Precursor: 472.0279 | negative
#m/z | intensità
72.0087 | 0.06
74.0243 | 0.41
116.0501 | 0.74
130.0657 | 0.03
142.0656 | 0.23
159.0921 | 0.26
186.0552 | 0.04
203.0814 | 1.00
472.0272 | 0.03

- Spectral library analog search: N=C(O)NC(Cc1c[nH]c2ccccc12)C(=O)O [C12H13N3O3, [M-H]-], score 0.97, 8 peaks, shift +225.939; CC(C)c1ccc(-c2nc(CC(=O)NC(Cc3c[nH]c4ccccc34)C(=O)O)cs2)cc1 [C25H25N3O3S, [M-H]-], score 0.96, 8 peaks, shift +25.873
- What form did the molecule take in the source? [M-H]-
- Top-ranked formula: C22H17Cl2N3O3S
- What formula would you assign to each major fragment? 203.0814 C11H11N2O2-, 186.0552 C11H8NO2-, 159.0921 C10H11N2-, 116.0501 C8H6N-, 74.0243 C2H4NO2-, 72.0087 C2H2NO2-
- Which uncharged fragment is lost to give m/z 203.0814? C11H5Cl2NOS
- Which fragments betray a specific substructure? 74.0243 = glycinate
- Which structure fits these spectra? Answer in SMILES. c1ccc(Cl)c(-c2nc(CC(=O)NC(Cc3c[nH]c4ccccc34)C(=O)O)cs2)c1Cl
- Instrument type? Orbitrap ID-X, MSn scans merged into one pseudo-MS2
- Energy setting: stepped or merged NCE 20/30/40/60
